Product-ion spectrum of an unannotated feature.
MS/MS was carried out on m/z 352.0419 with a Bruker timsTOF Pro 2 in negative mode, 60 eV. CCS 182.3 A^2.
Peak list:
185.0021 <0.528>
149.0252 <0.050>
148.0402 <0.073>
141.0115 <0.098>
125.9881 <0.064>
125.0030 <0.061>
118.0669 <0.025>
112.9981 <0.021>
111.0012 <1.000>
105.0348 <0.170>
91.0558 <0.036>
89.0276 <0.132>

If [M-H]- is correct, the neutral compound is 352.0419 + 1.0073 = 353.0492 Da.
formula_candidates=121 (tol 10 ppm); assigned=C16H16ClNO4S; error=+0.9 ppm; rdbe=9
My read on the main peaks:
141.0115 C7H6ClO-, loss of C9H9NO3S
111.0012 C6H4Cl-, loss of C10H11NO4S
105.0348 C7H5O-, loss of C9H10ClNO3S
91.0558 C7H7-, loss of C9H8ClNO4S
Fragment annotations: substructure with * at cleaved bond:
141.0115 *C(=O)c1ccc(*)cc1Cl
111.0012 *c1ccc(*)c(Cl)c1
91.0558 *Cc1ccccc1
We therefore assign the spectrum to c1cc(S(=O)(=O)NCCc2ccccc2)cc(Cl)c1C(=O)OC, a compound of formula C16H16ClNO4S.
